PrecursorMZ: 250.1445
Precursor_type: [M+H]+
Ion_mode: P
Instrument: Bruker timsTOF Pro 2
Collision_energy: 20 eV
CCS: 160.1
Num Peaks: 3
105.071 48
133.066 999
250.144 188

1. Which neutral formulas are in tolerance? C11H20FNO4 (-1.7 ppm), C14H19NO3 (+2.9 ppm), C9H20ClN5O (+6.4 ppm), C8H20N5O2P (+7.1 ppm); 8 CHNOPSFCl formulas within 10 ppm
2. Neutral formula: C14H19NO3
3. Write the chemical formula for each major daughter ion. 133.066 C9H9O+, 105.071 C8H9+
4. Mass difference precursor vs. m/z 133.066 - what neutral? C5H11NO2
5. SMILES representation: Cc1cc(C)cc(C(=O)NCC2COCC2O)c1
6. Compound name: rac-N-{[(3R,4R)-4-hydroxyoxolan-3-yl]methyl}-3,5-dimethylbenzamide
